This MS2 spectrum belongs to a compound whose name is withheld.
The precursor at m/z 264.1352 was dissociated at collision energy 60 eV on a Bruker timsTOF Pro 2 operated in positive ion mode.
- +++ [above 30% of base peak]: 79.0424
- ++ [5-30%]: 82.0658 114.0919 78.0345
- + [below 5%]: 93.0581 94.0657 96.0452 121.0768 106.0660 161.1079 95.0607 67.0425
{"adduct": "[M+H]+", "neutral_mass": "263.1270", "precursor_ion": "C13H18N3O3+", "formula": "C13H17N3O3", "rdbe": "7", "smiles": "COCC1(C(N)=O)CCCN1C(=O)c1ccncc1"}
